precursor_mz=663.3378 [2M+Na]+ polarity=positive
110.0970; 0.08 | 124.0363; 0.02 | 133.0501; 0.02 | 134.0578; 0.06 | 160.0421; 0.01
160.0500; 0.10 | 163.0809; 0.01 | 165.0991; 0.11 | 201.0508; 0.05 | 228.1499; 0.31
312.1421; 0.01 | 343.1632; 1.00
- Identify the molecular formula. C17H24N2O4
- Annotation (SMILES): COc1cc(C)ccc1OCC(=O)N1CC2OCCN(C)C2C1
- Assigned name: 1-[(4aS,7aR)-4-methyl-octahydropyrrolo[3,4-b][1,4]oxazin-6-yl]-2-(2-methoxy-4-methylphenoxy)ethan-1-one
- Instrument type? Bruker timsTOF Pro 2
- Collision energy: 60 eV
- CCS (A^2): 265.7
